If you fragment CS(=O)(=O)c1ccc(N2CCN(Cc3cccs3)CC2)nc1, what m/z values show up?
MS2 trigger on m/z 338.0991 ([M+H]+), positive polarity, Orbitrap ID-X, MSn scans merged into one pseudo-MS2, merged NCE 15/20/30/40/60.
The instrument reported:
44.9793(0.07)
53.0385(0.16) "C4H5+"
97.0105(1.00) "C5H5S+"
190.0560(0.04)
191.0637(0.13)
240.0803(0.02) "C10H14N3O2S+"
259.1142(0.11) "C14H17N3S+"
338.0993(0.09) "C15H20N3O2S2+"
